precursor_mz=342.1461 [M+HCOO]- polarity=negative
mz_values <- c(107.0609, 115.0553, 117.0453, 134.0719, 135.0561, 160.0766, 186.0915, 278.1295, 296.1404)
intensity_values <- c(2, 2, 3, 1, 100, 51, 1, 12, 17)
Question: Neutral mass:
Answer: 297.1477
Question: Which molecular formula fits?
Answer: C17H19N3O2
Question: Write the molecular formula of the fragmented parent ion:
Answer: C18H20N3O4-
Question: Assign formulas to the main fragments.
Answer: 296.1404 C17H18N3O2-, 278.1295 C17H16N3O-, 160.0766 C10H10NO-, 135.0561 C7H7N2O-, 117.0453 C7H5N2-
Question: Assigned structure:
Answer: O=C(NC1CC(O)C1n1cccn1)C1Cc2ccccc2C1
Question: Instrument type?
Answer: Bruker timsTOF Pro 2
Question: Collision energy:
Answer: 20/40/60 eV combined
Question: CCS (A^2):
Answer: 185.1
